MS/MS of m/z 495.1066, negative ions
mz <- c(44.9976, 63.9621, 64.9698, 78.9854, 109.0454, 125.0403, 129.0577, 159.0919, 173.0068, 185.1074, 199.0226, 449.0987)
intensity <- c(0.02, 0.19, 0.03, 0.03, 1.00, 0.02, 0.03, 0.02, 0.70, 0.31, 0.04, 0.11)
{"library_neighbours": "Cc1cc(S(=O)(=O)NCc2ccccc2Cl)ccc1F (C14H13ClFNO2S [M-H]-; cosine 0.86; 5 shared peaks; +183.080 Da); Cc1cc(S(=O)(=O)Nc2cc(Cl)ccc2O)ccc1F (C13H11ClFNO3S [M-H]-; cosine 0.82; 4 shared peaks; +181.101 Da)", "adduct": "[M+HCOO]-", "neutral_mass": "450.1083", "formula": "C21H23FN2O4S2", "smiles": "O=S1(=O)CC(NCCc2c[nH]c3ccccc23)C(S(=O)(=O)c2ccc(F)c(C)c2)C1", "instrument": "Orbitrap ID-X, MSn scans merged into one pseudo-MS2", "collision_energy": "stepped or merged NCE 15/20/40/60"}
